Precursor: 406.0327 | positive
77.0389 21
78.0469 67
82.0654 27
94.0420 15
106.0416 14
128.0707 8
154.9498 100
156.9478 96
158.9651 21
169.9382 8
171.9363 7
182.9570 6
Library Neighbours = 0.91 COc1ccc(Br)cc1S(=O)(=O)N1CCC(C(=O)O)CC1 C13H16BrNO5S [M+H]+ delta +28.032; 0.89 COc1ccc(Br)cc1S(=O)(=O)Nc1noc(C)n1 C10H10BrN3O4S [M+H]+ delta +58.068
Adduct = [M+H]+
Formula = C15H20BrNO5S
Fragments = 154.9498 C6H4Br+; 82.0654 C5H8N+; 78.0469 C6H6+
Smiles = CCOC(=O)C1CCN(S(=O)(=O)c2cc(Br)ccc2OC)CC1
Name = ethyl 1-(5-bromo-2-methoxybenzenesulfonyl)piperidine-4-carboxylate
Instrument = Bruker timsTOF Pro 2
Collision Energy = 60 eV
Ccs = 179.2
